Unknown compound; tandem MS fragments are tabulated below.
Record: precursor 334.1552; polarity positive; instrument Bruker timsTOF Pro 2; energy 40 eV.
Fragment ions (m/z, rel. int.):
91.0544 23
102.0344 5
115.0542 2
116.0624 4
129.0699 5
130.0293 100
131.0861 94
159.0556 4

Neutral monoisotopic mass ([M+H]+): 334.1552 - 1.0073 = 333.1479 Da
Accurate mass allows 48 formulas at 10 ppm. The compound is C20H19N3O2 (+0.6 ppm, 13 rings plus double bonds).
Which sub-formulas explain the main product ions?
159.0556 C9H7N2O+, loss of C11H13NO
131.0861 C10H11+, loss of C10H9N3O2
130.0293 C8H4NO+, loss of C12H16N2O
129.0699 C10H9+, loss of C10H11N3O2
116.0624 C9H8+, loss of C11H12N3O2
102.0344 C7H4N+, loss of C13H16N2O2
91.0544 C7H7+, loss of C13H13N3O2; benzyl/tropylium
Substructures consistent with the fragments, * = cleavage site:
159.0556 *CNC(=O)c1ccc(C#N)cc1
131.0861 *C1(C)Cc2ccccc2C1
130.0293 *C(=O)c1ccc(C#N)cc1
129.0699 *C1(C)Cc2ccccc2C1
Final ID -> CC1(NC(=O)CNC(=O)c2ccc(C#N)cc2)Cc2ccccc2C1 | C20H19N3O2
